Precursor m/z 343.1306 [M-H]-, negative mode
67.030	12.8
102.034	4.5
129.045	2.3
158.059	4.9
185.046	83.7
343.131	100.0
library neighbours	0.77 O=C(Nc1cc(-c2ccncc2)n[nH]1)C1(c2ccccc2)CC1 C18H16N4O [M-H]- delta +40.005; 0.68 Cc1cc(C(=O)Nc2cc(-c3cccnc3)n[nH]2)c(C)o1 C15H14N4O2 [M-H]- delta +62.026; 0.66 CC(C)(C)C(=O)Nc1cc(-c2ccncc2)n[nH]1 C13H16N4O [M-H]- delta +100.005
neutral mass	344.1386
candidate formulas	C12H26Cl2N4O3 (-0.9 ppm), C19H16N6O (-2.0 ppm), C11H18ClFN10 (-2.8 ppm), C16H25O6P (-2.9 ppm); 33 CHNOPSFCl formulas within 5 ppm
formula	C19H16N6O
smiles	c1(NC(=O)c2ccc(Cn3cccn3)cc2)cc(-c2ccncc2)[nH]n1
instrument	Orbitrap ID-X
collision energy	stepped or merged NCE 20/45/60
